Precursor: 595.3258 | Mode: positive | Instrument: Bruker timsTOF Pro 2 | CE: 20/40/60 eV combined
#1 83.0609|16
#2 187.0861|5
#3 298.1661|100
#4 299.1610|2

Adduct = [2M+H]+
Formula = C16H19N5O
Smiles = COc1ccc(-c2n[nH]cc2CNCc2cncn2C)cc1
